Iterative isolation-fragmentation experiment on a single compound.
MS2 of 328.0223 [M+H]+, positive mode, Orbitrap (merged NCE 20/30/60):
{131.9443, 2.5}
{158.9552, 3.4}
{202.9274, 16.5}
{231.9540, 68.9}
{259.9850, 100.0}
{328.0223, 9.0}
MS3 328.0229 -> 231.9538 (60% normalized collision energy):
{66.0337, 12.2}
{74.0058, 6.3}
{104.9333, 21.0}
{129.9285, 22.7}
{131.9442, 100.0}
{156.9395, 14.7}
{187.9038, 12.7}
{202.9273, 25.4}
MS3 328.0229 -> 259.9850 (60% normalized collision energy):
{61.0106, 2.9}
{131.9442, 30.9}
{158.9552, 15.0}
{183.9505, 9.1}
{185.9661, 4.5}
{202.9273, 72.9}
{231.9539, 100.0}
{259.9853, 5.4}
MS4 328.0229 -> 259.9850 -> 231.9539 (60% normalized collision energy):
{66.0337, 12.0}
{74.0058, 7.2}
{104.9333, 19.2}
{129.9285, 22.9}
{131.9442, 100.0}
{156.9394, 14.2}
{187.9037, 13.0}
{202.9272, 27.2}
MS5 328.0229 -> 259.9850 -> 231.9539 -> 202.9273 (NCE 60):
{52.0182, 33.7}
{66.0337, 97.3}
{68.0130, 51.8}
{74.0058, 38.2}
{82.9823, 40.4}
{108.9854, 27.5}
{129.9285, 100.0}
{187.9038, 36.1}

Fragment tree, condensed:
C11H15BrN5S+ -(C5H8N2)-> C6H7BrN3S+
C11H15BrN5S+ -(C3H4N2)-> C8H11BrN3S+ -(C2H4)-> C6H7BrN3S+ -(CH3N)-> C5H4BrN2S+
1. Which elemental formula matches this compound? C11H14BrN5S
2. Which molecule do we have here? 5-bromo-N-[3-(1H-imidazol-1-yl)propyl]-2-(methylsulfanyl)pyrimidin-4-amine
3. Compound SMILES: CSc1ncc(Br)c(NCCCn2ccnc2)n1
